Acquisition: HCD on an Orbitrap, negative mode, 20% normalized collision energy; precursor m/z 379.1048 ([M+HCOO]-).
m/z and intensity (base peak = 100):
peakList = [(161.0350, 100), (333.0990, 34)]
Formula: C18H14N4O3
Smiles: O=C1NC(=O)c2ccc(NC(=O)NC(C)c3ccc(C#N)cc3)cc21
